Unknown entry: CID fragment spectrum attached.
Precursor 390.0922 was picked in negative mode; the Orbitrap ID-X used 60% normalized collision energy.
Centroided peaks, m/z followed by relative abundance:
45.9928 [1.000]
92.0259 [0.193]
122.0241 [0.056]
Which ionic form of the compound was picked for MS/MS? [M-H]-
Exact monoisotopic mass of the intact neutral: 391.0991
Which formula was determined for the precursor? C21H16N3O3S-
What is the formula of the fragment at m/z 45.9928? NO2-
Chemical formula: C21H17N3O3S
Compute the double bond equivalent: 15
Translate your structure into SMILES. CN(C(=O)c1ccccc1[N+](=O)[O-])C(c1cccs1)c1c[nH]c2ccccc12
